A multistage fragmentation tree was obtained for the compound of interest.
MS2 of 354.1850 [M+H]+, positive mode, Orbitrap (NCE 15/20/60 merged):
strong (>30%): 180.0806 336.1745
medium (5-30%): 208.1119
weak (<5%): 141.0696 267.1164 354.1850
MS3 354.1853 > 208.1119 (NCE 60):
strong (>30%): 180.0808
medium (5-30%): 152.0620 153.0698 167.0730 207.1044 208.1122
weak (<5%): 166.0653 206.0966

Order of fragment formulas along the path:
C25H24NO+ -(C10H10O)-> C15H14N+
Which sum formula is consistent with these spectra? C25H23NO. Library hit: (R)-DI-2-NAPHTHYLPROLINOL. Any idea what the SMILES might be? C1CNC(C(O)(c2ccc3ccccc3c2)c2ccc3ccccc3c2)C1.
